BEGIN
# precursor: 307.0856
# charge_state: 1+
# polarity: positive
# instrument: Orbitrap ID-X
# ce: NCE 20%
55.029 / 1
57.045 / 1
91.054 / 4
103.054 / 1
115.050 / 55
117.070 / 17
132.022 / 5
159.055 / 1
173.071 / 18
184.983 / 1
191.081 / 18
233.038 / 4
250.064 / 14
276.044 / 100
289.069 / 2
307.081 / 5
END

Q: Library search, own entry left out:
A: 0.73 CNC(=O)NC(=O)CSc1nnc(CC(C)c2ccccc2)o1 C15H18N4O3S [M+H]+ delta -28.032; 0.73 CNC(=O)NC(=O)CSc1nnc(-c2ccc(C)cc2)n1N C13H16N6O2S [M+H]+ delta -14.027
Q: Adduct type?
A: [M+H]+
Q: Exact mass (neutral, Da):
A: 306.0787
Q: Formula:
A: C13H14N4O3S
Q: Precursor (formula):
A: C13H15N4O3S+
Q: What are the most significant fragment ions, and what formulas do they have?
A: 276.044 C12H10N3O3S+, 250.064 C11H12N3O2S+, 233.038 C11H9N2O2S+, 132.022 C3H6N3OS+, 115.050 C4H7N2O2+, 91.054 C7H7+
Q: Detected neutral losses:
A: CH5N (methylamine) to 276.044
Q: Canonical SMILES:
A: CNC(=O)NC(=O)CSc1nnc(Cc2ccccc2)o1
